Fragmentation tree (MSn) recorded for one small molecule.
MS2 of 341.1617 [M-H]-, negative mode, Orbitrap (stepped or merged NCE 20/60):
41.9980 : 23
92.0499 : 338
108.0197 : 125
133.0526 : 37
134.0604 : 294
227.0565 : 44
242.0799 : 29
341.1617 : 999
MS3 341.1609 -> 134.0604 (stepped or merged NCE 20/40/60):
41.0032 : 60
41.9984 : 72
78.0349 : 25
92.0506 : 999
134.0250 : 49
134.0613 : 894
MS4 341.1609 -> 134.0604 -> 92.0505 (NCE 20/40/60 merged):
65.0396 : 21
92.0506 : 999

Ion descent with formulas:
C18H21N4O3- -(C10H13N3O2)-> C8H8NO- -(C2H2O)-> C6H6N-
{"formula": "C18H22N4O3", "smiles": "CC(=O)Nc1ccc(C(=O)Nc2cnn(CC3CCOCC3)c2)cc1"}
